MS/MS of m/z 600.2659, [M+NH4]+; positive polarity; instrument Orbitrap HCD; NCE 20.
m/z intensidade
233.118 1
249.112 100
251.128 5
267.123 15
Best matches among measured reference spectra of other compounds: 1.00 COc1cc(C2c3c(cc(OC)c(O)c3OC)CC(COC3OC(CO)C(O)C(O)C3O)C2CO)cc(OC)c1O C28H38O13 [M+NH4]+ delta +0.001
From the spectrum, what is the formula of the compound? C28H38O13
Name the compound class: Lignans, neolignans and related compounds / Lignan glycosides
Origin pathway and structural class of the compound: Shikimates and Phenylpropanoids > Lignans
Which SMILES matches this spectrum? COc1cc(C2c3c(cc(OC)c(O)c3OC)CC(CO)C2COC2OC(CO)C(O)C(O)C2O)cc(OC)c1O
Compound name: (-)-Lyoniresinol 9'-O-glucoside
Known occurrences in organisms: Acanthus ilicifolius, Cordiera sessilis, Chaenomeles sinensis, among others
